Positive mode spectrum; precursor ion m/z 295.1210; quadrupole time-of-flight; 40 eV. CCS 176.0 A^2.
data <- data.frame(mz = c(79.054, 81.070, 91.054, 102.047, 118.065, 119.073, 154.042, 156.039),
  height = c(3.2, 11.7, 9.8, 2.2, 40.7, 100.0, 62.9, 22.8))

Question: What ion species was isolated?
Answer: [M+H-CH3OH]+
Question: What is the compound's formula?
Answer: C16H23ClN2O3
Question: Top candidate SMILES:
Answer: COC(CNC(=O)NC1CCC(O)CC1)c1ccc(Cl)cc1
